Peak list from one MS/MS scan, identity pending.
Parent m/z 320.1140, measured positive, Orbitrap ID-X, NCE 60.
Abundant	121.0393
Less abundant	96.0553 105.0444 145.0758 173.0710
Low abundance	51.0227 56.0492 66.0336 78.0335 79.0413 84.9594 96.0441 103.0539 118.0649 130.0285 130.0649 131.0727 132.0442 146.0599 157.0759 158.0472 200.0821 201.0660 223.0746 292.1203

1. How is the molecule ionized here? [M+H]+
2. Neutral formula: C17H13N5O2
3. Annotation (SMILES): O=c1[nH]cc(C)n1-c1ccc(-c2nc(-c3cccnc3)no2)cc1
